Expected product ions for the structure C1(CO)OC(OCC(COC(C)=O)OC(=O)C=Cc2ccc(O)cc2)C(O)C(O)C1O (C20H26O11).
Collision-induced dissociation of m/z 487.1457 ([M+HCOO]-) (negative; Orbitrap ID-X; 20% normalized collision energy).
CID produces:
low [<5%] | 399.1287 [C18H23O10-]
mid [5-30%] | 145.0286 [C9H5O2-], 163.0392 [C9H7O3-], 381.1187 [C18H21O9-]
high [>30%] | 441.1402 [C20H25O11-]
